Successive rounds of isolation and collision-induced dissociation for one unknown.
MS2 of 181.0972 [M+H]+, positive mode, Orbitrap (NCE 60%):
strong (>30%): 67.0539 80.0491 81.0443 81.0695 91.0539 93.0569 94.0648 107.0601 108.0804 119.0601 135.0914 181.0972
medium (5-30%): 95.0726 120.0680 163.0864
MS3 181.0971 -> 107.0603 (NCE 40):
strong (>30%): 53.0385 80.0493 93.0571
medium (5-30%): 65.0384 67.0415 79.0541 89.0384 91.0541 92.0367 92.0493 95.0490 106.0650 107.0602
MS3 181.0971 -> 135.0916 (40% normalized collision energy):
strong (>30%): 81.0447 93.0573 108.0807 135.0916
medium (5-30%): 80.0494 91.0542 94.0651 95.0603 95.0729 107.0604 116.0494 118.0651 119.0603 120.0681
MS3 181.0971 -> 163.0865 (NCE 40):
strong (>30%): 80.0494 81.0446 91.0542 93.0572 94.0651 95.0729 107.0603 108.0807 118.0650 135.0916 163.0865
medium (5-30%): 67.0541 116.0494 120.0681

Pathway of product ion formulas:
C9H13N2O2+ -(C3H6O2)-> C6H7N2+
C9H13N2O2+ -(CH2O2)-> C8H11N2+
C9H13N2O2+ -(H2O)-> C9H11N2O+
Formula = C9H12N2O2
Smiles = [nH]1nc(C(=O)O)c2c1CCCCC2
